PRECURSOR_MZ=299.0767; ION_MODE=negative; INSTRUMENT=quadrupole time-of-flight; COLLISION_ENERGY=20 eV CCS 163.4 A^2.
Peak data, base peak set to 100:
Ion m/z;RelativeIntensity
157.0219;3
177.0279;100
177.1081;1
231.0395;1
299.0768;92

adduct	[M-H]-
formula	C12H11F3N4O2
smiles	CC(C(=O)Nc1cc(C(F)(F)F)c[nH]c1=O)n1ccnc1
